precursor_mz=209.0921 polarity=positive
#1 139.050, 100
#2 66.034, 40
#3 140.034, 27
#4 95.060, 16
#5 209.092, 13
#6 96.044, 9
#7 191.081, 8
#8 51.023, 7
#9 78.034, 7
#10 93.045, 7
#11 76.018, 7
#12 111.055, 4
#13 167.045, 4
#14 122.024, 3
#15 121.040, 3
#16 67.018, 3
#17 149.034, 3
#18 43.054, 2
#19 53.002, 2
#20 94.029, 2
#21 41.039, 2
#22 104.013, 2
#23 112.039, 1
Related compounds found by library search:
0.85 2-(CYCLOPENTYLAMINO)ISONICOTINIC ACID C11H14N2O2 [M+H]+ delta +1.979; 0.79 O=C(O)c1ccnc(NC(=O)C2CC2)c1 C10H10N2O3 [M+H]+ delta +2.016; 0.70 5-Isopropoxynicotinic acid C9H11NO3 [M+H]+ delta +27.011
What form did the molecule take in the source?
[M+H]+
Molecule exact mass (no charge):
208.0848
Possible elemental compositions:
C10H12N2O3 (+0.2 ppm), C8H14F2N2S (+1.2 ppm), C5H13ClN6O (+4.3 ppm)
What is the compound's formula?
C10H12N2O3
Best-matching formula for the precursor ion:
C10H13N2O3+
What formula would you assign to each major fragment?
139.050 C6H7N2O2+, 95.060 C5H7N2+, 66.034 C4H4N+
Canonical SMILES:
CC(C)C(=O)Nc1cc(C(=O)O)ccn1
Name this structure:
2-isobutyramidoisonicotinic acid
MS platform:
Orbitrap ID-X, MSn scans merged into one pseudo-MS2
Energy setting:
NCE 20/30/40/60 merged
